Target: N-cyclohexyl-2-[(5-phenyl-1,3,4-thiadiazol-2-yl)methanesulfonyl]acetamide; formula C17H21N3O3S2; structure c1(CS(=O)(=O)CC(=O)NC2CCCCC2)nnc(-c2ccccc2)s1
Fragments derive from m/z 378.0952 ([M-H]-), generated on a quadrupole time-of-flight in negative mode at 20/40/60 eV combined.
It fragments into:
strong (>30%): 160.0350 175.0331 [C9H7N2S-] 189.0488 253.0108 [C10H9N2O2S2-] 378.0950 [C17H20N3O3S2-]
medium (5-30%): 159.0275
weak (<5%): 135.0149
